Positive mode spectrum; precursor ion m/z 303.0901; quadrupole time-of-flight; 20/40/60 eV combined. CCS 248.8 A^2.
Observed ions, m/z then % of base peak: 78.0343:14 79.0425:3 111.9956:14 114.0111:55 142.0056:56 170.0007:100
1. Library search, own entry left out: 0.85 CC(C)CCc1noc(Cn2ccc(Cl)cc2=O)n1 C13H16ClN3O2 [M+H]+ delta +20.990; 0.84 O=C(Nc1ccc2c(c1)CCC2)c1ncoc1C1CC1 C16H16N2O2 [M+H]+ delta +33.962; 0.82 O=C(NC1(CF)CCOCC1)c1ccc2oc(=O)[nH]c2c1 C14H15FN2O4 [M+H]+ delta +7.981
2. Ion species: [M+H]+
3. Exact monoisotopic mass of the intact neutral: 302.0822
4. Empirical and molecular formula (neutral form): C16H15ClN2O2
5. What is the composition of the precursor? C16H16ClN2O2+
6. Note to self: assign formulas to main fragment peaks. 170.0007 C7H5ClNO2+; 142.0056 C6H5ClNO+; 114.0111 C5H5ClN+
7. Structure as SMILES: O=C(Cn1cc(Cl)ccc1=O)N1CCCc2ccccc21
